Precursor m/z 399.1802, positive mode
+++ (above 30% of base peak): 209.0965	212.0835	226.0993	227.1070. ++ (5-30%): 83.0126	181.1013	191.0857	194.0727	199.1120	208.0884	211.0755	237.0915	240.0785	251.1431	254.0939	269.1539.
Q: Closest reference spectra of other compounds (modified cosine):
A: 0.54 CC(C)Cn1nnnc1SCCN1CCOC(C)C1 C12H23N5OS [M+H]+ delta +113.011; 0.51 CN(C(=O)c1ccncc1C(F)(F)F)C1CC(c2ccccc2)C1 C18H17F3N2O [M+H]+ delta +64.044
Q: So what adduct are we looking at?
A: [M+H-H2O]+
Q: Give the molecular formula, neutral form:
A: C23H28O7
Q: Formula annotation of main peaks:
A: 227.1070 C15H15O2+, 212.0835 C14H12O2+, 209.0965 C15H13O+
Q: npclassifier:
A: Terpenoids / Diterpenoids / Abeoabietane diterpenoids
Q: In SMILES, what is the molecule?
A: COC(=O)C1(C)C(=O)C=CC2(C)c3c(O)cc(C(C)C)cc3C(O)C(OC(C)=O)C12
Q: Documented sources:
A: Leonurus sibiricus, Chaiturus marrubiastrum
Q: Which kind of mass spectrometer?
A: Orbitrap ID-X
Q: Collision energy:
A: NCE 60
